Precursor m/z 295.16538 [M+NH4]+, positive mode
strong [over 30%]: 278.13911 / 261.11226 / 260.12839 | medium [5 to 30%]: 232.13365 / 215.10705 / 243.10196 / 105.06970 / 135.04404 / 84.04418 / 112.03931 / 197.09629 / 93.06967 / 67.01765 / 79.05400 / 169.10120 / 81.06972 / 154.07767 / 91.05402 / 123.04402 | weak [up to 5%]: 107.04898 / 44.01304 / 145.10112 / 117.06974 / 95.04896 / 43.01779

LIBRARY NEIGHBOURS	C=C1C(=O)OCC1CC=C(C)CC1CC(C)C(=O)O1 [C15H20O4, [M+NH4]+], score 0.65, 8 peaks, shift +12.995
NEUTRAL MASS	277.1314
CANDIDATE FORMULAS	C15H19NO4 (+0.5 ppm), C8H19N7O2S (-1.9 ppm), C10H20ClN5O2 (+3.6 ppm); 8 CHNOPSFCl formulas within 5 ppm
FORMULA	C15H19NO4
FRAGMENTS	278.13911 C15H20NO4+; 261.11226 C15H17O4+; 260.12839 C15H18NO3+
CLASS	Lipids and lipid-like molecules > Prenol lipids > Terpene lactones
GROUPS	lactone, amide, ketone
SMILES	CC(=CC(=O)CC12C(=O)OC3(C)CCC1CC32)C(N)=O
NAME	Pinthunamide
INSTRUMENT	Orbitrap ID-X
COLLISION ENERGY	stepped or merged NCE 15/20/60
